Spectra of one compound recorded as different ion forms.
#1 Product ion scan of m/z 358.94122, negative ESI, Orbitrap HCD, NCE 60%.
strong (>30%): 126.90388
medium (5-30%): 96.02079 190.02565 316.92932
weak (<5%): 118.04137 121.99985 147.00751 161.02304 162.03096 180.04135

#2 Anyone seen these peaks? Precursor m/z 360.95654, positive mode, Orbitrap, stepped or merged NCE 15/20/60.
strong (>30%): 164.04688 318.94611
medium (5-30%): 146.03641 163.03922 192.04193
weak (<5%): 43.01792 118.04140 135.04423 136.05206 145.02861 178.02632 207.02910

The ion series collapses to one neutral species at 359.9485 from 358.94122 as [M-H]-, 359.9493 from 360.95654 as [M+H]+.
1. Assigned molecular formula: C12H9IO5
2. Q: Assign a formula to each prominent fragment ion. from the [M-H]- precursor, 316.92932 C10H6IO4-; 190.02565 C10H6O4-; 126.90388 I-
3. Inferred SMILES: c1c(O)c(I)c2oc(C)cc(=O)c2c1OC(C)=O
